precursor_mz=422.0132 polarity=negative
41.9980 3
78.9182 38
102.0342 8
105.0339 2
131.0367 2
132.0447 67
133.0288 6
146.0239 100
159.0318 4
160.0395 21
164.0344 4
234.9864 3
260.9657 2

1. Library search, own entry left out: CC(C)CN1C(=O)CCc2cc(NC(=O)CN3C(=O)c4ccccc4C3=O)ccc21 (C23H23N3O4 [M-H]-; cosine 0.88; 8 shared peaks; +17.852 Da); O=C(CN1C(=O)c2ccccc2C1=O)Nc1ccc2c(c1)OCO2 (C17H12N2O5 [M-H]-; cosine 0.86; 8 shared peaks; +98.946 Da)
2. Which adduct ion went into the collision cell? [M-H]-
3. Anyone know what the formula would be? C20H14BrN3O3
4. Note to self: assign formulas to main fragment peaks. 160.0395 C9H6NO2-; 159.0318 C9H5NO2-; 146.0239 C8H4NO2-; 133.0288 C8H5O2-; 132.0447 C8H6NO-; 102.0342 C7H4N-; 78.9182 Br-; 41.9980 CNO-
5. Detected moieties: amide, imide, benzene ring, pyridine, aryl bromide
6. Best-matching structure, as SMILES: Cc1cc(NC(=O)CN2C(=O)c3ccccc3C2=O)c2cc(Br)ccc2n1
7. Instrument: Orbitrap ID-X
8. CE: NCE 60%
